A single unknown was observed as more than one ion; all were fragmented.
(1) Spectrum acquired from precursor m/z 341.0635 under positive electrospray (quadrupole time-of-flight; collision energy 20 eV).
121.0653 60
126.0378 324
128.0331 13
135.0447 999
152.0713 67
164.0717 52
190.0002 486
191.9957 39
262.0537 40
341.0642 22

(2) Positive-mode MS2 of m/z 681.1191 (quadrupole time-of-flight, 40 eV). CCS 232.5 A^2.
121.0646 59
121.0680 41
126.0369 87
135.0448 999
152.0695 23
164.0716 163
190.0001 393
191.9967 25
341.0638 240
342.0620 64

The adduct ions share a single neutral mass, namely 340.0562 from 341.0635 as [M+H]+; 340.0559 from 681.1191 as [2M+H]+.
- Give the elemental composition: C14H16N2O4S2
- What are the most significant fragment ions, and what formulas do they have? from the [2M+H]+ precursor, 190.0001 C6H8NO2S2+, 164.0716 C9H10NO2+, 135.0448 C8H7O2+
- Structure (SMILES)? CNS(=O)(=O)c1ccc(CNC(=O)c2cccc(OC)c2)s1
